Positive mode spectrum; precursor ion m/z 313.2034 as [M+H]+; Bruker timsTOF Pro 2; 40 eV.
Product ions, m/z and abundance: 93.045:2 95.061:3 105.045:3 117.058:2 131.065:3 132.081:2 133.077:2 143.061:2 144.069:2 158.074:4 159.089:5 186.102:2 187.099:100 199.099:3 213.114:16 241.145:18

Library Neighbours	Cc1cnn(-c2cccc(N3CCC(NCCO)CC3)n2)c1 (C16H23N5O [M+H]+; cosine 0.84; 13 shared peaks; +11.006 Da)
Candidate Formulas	C18H24N4O (+3.6 ppm), C18H32S2 (+5.1 ppm), C13H30FN2O3P (-5.4 ppm); 18 CHNOPSFCl formulas within 10 ppm
Formula	C18H24N4O
Fragments	241.145 C14H17N4+, 213.114 C12H13N4+, 187.099 C10H11N4+, 158.074 C9H8N3+
Smiles	Cc1cnn(-c2cccc(N3CCC(OC4CCC4)CC3)n2)c1
